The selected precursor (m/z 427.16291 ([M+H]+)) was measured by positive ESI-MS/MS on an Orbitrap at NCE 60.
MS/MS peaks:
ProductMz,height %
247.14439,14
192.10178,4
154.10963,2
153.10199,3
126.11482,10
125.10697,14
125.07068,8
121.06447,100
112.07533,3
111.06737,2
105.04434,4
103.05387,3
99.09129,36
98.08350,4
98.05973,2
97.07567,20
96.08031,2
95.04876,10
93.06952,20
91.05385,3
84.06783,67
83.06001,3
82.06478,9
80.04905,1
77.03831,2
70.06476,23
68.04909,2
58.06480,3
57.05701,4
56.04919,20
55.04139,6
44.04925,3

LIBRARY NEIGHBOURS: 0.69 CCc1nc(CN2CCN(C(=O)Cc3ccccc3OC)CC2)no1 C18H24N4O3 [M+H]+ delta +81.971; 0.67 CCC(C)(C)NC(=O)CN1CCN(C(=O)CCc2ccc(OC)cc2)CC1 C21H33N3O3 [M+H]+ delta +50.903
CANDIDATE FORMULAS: C19H27FN4O2S2 (-0.7 ppm), C12H24F5N6O3P (-2.7 ppm), C20H23N6O3P (-3.0 ppm), C21H23ClN6O2 (-3.4 ppm), C18H26N4O6S (-3.9 ppm); 98 CHNOPSFCl formulas within 5 ppm
FORMULA: C21H23ClN6O2
FRAGMENTS: 121.06447 C8H9O+; 99.09129 C5H11N2+; 84.06783 C4H8N2+
RDBE: 13
SMILES: CC(Oc1ccccc1)C(=O)N1CCN(Cc2nnnn2-c2ccc(Cl)cc2)CC1
